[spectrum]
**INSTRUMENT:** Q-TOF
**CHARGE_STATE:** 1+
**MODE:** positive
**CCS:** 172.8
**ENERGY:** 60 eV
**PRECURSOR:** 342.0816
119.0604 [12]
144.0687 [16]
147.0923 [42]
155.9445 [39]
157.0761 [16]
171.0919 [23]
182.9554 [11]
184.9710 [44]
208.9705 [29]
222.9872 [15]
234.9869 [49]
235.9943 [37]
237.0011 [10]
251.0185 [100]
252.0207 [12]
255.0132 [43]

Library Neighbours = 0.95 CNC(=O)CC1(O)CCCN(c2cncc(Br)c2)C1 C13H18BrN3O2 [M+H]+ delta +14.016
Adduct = [M+H]+
Neutral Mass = 341.0739
Formula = C14H20BrN3O2
Precursor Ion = C14H21BrN3O2+
Fragments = 255.0132 C10H12BrN2O+; 251.0185 C11H12BrN2+; 234.9869 C10H8BrN2+; 184.9710 C6H6BrN2+; 147.0923 C9H11N2+
Groups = amide, alcohol, pyridine, piperidine, aryl bromide
Smiles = C1CCN(c2cncc(Br)c2)CC1(O)CC(=O)N(C)C
